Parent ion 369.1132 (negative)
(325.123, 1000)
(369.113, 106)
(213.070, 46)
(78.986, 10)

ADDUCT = [M-H]-
FORMULA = C16H22N2O6S
NEUTRAL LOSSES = CO2 (carbon dioxide) to 325.123
GROUPS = carboxylic acid; amide; aniline nitrogen; sulfonamide; benzene ring
SMILES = CC(NC(=O)C1(C(=O)O)CCOCC1)c1cccc(NS(C)(=O)=O)c1
INSTRUMENT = Orbitrap ID-X
COLLISION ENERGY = 15% (normalized)
